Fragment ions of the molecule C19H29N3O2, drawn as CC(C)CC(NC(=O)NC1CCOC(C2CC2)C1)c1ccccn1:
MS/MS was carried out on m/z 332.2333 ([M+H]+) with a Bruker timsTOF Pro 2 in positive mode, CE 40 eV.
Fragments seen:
strong (>30%): 148.1125
medium (5-30%): 93.0575 106.0656
weak (<5%): 133.0889 165.1389 191.1187
CCS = 188.6
